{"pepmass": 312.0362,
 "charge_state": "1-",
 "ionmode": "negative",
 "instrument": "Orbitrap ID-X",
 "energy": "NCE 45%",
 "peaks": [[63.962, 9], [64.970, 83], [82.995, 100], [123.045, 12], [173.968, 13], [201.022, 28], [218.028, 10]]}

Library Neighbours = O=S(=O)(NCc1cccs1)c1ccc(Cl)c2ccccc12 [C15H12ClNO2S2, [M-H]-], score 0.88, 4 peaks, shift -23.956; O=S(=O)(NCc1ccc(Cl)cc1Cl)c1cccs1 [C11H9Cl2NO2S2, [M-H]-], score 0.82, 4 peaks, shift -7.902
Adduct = [M-H]-
Neutral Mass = 313.0442
Formula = C13H15NO4S2
Precursor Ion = C13H14NO4S2-
Smiles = COc1ccc(S(=O)(=O)NCc2cccs2)cc1OC
